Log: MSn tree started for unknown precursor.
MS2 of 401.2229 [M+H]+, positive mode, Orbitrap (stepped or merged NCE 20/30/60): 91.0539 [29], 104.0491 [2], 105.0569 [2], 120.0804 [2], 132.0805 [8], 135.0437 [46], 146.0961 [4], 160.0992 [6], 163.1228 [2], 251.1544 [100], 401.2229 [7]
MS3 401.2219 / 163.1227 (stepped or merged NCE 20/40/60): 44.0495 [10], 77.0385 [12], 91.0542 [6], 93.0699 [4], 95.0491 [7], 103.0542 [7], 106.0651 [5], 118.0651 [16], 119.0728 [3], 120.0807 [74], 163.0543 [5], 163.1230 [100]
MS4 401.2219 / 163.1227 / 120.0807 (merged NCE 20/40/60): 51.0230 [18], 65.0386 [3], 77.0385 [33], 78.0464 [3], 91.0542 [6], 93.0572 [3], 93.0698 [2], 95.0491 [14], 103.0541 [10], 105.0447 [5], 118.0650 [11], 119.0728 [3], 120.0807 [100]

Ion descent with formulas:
C26H29N2O2+, minus C16H14O2 gives C10H15N2+, minus C2H5N gives C8H10N+
FORMULA: C26H28N2O2
SMILES: C(C(=O)c1ccc(OC)cc1)C(c1ccccc1)N1CCN(c2ccccc2)CC1
NAME: 1-(4-methoxyphenyl)-3-phenyl-3-(4-phenyl-1-piperazinyl)-1-propanone
